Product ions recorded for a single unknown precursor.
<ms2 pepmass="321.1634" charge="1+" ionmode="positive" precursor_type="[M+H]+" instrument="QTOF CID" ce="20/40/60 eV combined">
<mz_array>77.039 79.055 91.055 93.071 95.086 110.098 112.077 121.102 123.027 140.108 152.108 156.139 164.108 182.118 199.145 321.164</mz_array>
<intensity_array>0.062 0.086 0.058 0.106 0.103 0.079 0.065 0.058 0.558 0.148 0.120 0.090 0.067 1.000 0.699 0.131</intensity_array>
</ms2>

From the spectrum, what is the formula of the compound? C17H24N2O2S. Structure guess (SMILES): O=C(NC1CC1c1ccsc1)N1CCC2(CCOCC2)CC1.
